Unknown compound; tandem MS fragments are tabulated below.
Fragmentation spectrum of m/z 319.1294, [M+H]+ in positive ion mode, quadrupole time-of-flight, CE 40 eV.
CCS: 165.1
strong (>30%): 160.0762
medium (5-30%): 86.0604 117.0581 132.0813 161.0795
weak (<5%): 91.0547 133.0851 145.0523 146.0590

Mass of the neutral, [M+H]+ basis: 319.1294 - 1.0073 = 318.1221 Da
Against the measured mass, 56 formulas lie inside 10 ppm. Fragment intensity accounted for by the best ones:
C9H18N8O3S -0.4 ppm, 100%
C16H18N2O5 +1.7 ppm, 100%
C10H19N6O4P +5.0 ppm, 100%
C14H15FN6O2 -6.1 ppm, 100%
C9H15FN8O4 +6.6 ppm, 100%
Tie-break: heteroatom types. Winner C16H18N2O5 (+1.7 ppm, RDBE 9); runner-up C9H18N8O3S needs more element kinds.
Fragment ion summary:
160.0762 C10H10NO+, loss of C6H9NO4
132.0813 C9H10N+, loss of C7H9NO5
117.0581 C8H7N+, loss of C8H12NO5
86.0604 C4H8NO+, loss of C12H11NO4
Explained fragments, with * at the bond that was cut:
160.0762 *C1CC(=O)N(C)c2ccccc21
86.0604 *C1COCCN1*
Output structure CN1C(=O)CC(C(=O)N2CCOCC2C(=O)O)c2ccccc21, formula C16H18N2O5.
